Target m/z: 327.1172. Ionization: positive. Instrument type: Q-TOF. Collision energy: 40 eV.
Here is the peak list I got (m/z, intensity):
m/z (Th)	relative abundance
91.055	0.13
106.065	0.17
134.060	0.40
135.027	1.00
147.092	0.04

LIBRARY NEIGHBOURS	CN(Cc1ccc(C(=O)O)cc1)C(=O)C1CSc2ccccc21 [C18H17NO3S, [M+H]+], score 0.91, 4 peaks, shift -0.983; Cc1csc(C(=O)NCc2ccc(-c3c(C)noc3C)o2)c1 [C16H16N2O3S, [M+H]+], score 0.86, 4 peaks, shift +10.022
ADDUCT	[M+H]+
CANDIDATE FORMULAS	C9H20FN6O2PS (+2.8 ppm), C18H18N2O2S (+3.1 ppm), C10H14N8O5 (+3.7 ppm), C18H15FN2O3 (+10.0 ppm); 65 CHNOPSFCl formulas within 10 ppm
FORMULA	C18H18N2O2S
FRAGMENTS	147.092 C9H11N2+, 135.027 C8H7S+, 134.060 C8H8NO+, 106.065 C7H8N+, 91.055 C7H7+
SMILES	CNC(=O)Cc1ccccc1NC(=O)C1CSc2ccccc21
